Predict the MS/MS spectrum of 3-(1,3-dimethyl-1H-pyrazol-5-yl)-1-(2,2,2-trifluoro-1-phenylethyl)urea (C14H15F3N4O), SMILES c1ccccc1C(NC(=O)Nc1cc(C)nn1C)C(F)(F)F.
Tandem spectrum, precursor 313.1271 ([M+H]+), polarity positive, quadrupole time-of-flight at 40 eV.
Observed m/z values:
95.061 , 8 C5H7N2+ / 97.064 , 9 / 110.071 , 5 C5H8N3+ / 112.087 , 61 C5H10N3+ / 138.067 , 100 C6H8N3O+
CCS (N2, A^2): 171.9
